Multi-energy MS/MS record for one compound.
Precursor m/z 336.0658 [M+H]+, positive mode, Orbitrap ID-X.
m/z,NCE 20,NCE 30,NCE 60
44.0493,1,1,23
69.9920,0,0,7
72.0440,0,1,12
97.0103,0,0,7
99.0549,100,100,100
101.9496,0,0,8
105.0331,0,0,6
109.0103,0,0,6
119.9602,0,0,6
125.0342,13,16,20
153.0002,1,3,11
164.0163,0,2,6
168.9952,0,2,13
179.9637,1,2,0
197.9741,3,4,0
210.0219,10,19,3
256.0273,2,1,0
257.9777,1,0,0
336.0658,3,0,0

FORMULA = C14H13N3O5S
CLASS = Organoheterocyclic compounds / Benzothiazines
NAME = isoxicam
SMILES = Cc1cc(NC(=O)C2=C(O)c3ccccc3S(=O)(=O)N2C)no1
